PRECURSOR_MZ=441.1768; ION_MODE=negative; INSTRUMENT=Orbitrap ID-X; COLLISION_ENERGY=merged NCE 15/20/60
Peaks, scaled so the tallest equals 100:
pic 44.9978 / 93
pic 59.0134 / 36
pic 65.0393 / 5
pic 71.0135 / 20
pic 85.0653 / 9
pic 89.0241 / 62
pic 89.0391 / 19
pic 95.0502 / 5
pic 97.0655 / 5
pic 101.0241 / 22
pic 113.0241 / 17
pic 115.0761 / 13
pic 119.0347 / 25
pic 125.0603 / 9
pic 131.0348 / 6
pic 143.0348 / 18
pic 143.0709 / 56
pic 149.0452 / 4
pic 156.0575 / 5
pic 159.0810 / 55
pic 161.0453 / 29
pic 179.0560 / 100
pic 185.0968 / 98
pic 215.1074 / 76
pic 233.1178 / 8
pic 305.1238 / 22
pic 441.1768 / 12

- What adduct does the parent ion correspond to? [M+HCOO]-
- What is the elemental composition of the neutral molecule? C20H28O8
- What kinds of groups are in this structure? alcohol; glycoside; alkyne
- Compound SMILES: CC=CC#CC#CC(O)C(C=CCCCO)OC1OC(CO)C(O)C(O)C1O
- Which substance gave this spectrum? Lobetyolin
- Most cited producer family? Campanulaceae
